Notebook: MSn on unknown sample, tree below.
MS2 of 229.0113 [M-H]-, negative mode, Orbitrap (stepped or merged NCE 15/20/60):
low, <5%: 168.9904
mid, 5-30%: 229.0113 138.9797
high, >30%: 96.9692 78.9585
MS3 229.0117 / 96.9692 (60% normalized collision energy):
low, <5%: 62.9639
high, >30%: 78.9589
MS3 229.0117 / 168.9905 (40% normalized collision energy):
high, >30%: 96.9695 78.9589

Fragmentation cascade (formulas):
C5H10O8P-, minus C5H8O4 gives H2O4P-
C5H10O8P-, minus C2H4O2 gives C3H6O6P-
Determine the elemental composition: C5H11O8P. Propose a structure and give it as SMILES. O=CC(O)C(O)C(O)COP(=O)(O)O. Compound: ribose-5-phosphate. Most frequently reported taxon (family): Enterobacteriaceae.
